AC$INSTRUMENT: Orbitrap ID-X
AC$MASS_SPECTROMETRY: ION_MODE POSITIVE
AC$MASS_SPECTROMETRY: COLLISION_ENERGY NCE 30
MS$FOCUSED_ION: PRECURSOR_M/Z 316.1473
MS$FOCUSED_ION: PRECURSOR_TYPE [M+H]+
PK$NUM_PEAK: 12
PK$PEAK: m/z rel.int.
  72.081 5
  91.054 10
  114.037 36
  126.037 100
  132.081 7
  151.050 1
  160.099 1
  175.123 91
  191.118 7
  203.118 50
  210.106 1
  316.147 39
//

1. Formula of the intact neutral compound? C17H21N3OS
2. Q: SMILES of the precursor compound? Cc1nc(C)c(CN2CCN(Cc3ccccc3)C(=O)C2)s1
